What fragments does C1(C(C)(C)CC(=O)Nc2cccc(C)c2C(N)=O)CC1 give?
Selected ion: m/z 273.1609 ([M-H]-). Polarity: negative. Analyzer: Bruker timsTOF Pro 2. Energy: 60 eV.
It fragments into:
**Tall [above 30% of base peak]** 131.061 [C8H7N2-]
**Medium [5-30%]** 171.056 [C10H7N2O-], 170.049, 106.065 [C7H8N-]
**Short [below 5%]** 130.053 [C8H6N2-], 90.033 [C6H4N-]
